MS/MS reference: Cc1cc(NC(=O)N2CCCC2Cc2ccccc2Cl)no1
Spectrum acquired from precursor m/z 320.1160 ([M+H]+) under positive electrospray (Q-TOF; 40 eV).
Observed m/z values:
HIGH, > 30 %:
125.016 [C7H6Cl+], 222.068 [C12H13ClNO+]
MID, 5–30 %:
99.056 [C4H7N2O+], 125.035 [C5H5N2O2+], 144.093 [C11H12+], 151.032 [C9H8Cl+], 194.074 [C11H13ClN+], 204.057 [C12H11ClN+]
CCS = 166.1
